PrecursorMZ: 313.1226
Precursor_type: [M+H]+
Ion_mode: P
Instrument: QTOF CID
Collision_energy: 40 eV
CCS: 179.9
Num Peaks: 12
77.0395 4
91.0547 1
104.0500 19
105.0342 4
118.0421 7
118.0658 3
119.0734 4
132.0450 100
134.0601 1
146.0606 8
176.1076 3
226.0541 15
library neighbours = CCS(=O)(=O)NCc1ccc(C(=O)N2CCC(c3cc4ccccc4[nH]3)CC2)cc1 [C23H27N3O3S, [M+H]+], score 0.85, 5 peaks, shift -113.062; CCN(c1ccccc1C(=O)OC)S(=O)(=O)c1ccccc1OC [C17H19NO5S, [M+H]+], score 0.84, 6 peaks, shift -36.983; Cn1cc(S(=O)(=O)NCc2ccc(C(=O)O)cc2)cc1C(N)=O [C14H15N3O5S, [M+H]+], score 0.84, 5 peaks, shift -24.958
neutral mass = 312.1144
formula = C14H20N2O4S
fragments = 226.0541 C10H12NO3S+; 146.0606 C9H8NO+; 132.0450 C8H6NO+; 118.0421 C8H6O+; 104.0500 C7H6N+
rdbe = 6
smiles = CCS(=O)(=O)NCc1ccc(C(=O)N2CC(C)(O)C2)cc1
name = N-{[4-(3-hydroxy-3-methylazetidine-1-carbonyl)phenyl]methyl}ethane-1-sulfonamide
